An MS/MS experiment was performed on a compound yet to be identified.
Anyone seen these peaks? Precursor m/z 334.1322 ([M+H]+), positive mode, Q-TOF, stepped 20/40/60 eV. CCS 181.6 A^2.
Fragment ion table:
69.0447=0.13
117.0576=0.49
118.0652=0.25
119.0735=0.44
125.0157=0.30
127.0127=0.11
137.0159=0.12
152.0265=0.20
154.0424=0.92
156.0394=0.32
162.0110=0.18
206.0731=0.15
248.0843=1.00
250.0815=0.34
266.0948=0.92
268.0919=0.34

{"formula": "C17H20ClN3O2", "groups": "amide; alcohol; benzene ring; imidazole; aryl chloride", "smiles": "O=C(CC1(O)CCC1)NCC(c1ccc(Cl)cc1)n1ccnc1"}
